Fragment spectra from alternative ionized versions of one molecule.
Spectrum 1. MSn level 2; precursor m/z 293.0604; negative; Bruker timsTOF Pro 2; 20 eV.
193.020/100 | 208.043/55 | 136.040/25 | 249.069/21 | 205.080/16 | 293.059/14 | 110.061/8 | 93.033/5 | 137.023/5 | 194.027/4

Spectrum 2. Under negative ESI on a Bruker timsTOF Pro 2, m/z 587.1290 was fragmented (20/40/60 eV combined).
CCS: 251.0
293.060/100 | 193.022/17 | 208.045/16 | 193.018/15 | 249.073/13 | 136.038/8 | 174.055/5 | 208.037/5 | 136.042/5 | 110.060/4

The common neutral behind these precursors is 294.0677 from 293.0604 as [M-H]-; 294.0681 from 587.1290 as [2M-H]-.
Deduce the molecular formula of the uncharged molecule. C13H14N2O4S. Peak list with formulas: from the [M-H]- precursor, 249.069 C12H13N2O2S-; 205.080 C11H13N2S-; 136.040 C7H6NO2-; 110.061 C6H8NO-; 93.033 C6H5O-. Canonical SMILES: Cc1nc(C)c(C(=O)NCc2cc(C(=O)O)c(C)o2)s1.
